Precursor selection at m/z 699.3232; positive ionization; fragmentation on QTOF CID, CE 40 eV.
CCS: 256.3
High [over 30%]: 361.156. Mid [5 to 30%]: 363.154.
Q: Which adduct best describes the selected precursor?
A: [2M+Na]+
Q: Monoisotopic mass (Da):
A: 338.1664
Q: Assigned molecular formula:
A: C17H26N2O3S
Q: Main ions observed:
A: 361.156 C17H26N2NaO3S+
